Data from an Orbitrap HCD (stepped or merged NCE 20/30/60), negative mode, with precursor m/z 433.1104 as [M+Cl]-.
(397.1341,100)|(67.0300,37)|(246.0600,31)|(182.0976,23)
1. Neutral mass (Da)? 398.1413
2. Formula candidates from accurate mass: C20H22N4O3S (-0.7 ppm), C14H28Cl2N6OS (-3.1 ppm), C15H26O12 (-3.6 ppm), C13H24F5N2O4P (+4.1 ppm), C15H17F3N8O2 (-4.2 ppm); 73 CHNOPSFCl formulas within 5 ppm
3. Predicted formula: C20H22N4O3S
4. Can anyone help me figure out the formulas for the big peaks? 397.1341 C20H21N4O3S-, 246.0600 C13H12NO2S-, 67.0300 C3H3N2-
5. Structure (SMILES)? Cc1ccc(S(=O)(=O)Nc2ccccc2C(=O)NCCCn2ccnc2)cc1
6. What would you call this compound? N-[3-(1H-imidazol-1-yl)propyl]-2-{[(4-methylphenyl)sulfonyl]amino}benzamide
